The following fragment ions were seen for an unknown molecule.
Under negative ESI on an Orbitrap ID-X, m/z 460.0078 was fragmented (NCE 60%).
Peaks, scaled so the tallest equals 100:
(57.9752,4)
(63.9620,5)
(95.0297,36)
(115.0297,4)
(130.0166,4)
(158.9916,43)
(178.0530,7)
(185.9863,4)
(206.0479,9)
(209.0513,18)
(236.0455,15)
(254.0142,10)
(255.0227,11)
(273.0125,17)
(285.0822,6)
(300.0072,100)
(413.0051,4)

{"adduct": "[M-H]-", "formula": "C19H12FN3O6S2", "smiles": "N#CC(=Cc1cccn1S(=O)(=O)c1cccc([N+](=O)[O-])c1)S(=O)(=O)c1ccc(F)cc1", "name": "AMZ30"}
